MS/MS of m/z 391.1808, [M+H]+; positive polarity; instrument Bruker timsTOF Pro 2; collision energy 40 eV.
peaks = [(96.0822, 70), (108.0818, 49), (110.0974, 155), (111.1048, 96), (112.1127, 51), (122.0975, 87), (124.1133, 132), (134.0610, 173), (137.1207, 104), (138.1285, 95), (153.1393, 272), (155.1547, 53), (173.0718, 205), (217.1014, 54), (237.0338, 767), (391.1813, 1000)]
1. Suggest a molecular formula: C19H26N4O3S
2. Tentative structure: COc1ccccc1-n1cc(S(=O)(=O)N2CCC3(CCCN(C)C3)C2)cn1
